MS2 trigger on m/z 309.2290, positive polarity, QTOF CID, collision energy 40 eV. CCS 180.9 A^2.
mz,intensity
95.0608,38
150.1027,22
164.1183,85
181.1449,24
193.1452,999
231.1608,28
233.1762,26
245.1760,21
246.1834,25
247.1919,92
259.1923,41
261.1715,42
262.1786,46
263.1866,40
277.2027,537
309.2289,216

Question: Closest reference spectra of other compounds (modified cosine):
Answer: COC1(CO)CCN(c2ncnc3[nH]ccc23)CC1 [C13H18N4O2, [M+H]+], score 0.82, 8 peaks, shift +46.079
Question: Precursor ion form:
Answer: [M+H]+
Question: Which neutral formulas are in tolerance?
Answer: C9H28N10S (-0.6 ppm), C16H28N4O2 (+1.6 ppm), C13H32N4O2S (-9.3 ppm), C14H27F3N4 (+9.5 ppm); 10 CHNOPSFCl formulas within 10 ppm
Question: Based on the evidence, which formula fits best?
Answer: C16H28N4O2
Question: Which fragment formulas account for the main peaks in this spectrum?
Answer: 277.2027 C15H25N4O+; 247.1919 C14H23N4+; 193.1452 C10H17N4+
Question: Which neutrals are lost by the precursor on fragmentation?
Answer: CH4O (methanol) to 277.2027
Question: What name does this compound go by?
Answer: {1-[2-(dimethylamino)-6-(propan-2-yl)pyrimidin-4-yl]-4-methoxypiperidin-4-yl}methanol
Question: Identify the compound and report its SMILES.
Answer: COC1(CO)CCN(c2cc(C(C)C)nc(N(C)C)n2)CC1
